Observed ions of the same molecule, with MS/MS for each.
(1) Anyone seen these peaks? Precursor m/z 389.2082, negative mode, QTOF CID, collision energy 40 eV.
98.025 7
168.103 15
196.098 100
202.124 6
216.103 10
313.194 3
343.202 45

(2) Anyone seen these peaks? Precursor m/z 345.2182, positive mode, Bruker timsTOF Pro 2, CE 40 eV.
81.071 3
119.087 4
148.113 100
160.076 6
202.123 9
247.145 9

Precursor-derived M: 344.2100 from 389.2082 as [M+HCOO]-; 344.2109 from 345.2182 as [M+H]+.
formula: C20H28N2O3
fragments: from the [M+H]+ precursor, 247.145 C14H19N2O2+; 202.123 C13H16NO+; 160.076 C10H10NO+; 148.113 C10H14N+; 119.087 C9H11+
smiles: c1c(C)cc(C)c(N2CC(C(=O)NC3(C)CCOCC3)CC2=O)c1C
